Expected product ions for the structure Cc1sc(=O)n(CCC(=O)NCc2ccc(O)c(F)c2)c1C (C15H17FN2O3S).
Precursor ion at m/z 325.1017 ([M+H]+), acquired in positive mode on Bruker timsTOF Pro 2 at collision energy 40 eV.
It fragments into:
184.043[25] C8H10NO2S+
142.033[37] C6H8NOS+
132.028[5]
130.033[99] C5H8NOS+
125.040[100] C7H6FO+
123.024[28] C7H4FO+
114.038[31] C5H8NS+
77.039[5] C6H5+
Ion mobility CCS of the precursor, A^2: 177.7
